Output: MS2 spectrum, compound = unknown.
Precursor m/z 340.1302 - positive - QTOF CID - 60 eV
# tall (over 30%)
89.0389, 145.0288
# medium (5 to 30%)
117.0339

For [M+H]+ the neutral molecule weighs 340.1302 - 1.0073 = 339.1229.
Mass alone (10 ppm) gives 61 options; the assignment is C18H17N3O4, error +3.0 ppm, RDBE 12.
Working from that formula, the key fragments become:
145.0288 C9H5O2+, loss of C9H13N3O2
117.0339 C8H5O+, loss of C10H13N3O3
89.0389 C7H5+, loss of C11H13N3O4
Pieces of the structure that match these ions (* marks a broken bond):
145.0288 *C(=O)c1coc2ccccc12
117.0339 *c1coc2ccccc12
It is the C18H17N3O4 compound drawn as O=C(O)c1cn[nH]c1C1CCCCN1C(=O)c1coc2ccccc12.
